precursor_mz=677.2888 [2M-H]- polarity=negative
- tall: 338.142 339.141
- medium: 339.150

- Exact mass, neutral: 339.1482
- Anyone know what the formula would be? C17H22FNO5
- Note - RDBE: 7
- Which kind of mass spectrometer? Bruker timsTOF Pro 2
- Energy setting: 20 eV
- CCS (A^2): 257.9
